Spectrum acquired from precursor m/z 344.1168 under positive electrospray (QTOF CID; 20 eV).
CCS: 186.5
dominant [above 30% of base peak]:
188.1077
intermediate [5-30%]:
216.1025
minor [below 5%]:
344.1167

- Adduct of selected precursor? [M+H]+
- Formula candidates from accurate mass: C18H18ClN3O2 (+2.2 ppm), C10H22ClN5O4S (+4.1 ppm), C16H22FNO2S2 (+5.6 ppm); 68 CHNOPSFCl formulas within 10 ppm
- Candidate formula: C18H18ClN3O2
- Which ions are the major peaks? 216.1025 C13H14NO2+; 188.1077 C12H14NO+
- IHD? 11
- Which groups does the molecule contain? amide; lactam; benzene ring; pyridine; aryl chloride
- SMILES: CC(C)C(C(=O)Nc1cncc(Cl)c1)N1Cc2ccccc2C1=O
